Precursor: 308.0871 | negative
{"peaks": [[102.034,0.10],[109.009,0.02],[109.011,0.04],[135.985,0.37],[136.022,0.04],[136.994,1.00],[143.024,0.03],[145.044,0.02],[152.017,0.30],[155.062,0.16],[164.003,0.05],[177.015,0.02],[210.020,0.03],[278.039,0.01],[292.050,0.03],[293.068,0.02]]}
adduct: [M-H]-
neutral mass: 309.0936
candidate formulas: C17H15N3OS (+2.6 ppm), C16H17ClFNO2 (+3.9 ppm), C19H16ClNO (+7.6 ppm), C9H14ClF2N7O (+8.8 ppm); 48 CHNOPSFCl formulas within 10 ppm
formula: C17H15N3OS
fragments: 164.003 C7H4N2OS-, 135.985 C6H2NOS-
smiles: CCc1cc2c(=O)[nH]c(Cc3c[nH]c4ccccc34)nc2s1
instrument: Bruker timsTOF Pro 2
collision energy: 60 eV
ccs: 180.1
